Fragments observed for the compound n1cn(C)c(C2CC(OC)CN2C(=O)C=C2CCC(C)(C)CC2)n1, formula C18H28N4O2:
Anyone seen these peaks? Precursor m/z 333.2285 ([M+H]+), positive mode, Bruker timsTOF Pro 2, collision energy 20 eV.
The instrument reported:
84.057	15
100.077	9
151.113	47
183.125	86
250.181	3
333.229	100
Ion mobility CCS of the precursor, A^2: 190.3
